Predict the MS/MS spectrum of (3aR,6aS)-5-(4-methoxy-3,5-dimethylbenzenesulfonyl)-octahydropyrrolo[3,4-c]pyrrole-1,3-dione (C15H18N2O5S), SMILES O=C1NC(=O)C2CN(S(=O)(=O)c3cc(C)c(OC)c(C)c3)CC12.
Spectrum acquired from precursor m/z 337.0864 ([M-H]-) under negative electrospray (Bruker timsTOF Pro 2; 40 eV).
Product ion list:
110.0239  2 C5H4NO2-
119.0499  28 C8H7O-
135.0450  7
136.0526  9
137.0357  11 C6H5N2O2-
183.0124  100 C8H7O3S-
322.0619  7 C14H14N2O5S-
337.0865  24 C15H17N2O5S-
Collision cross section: 164.4
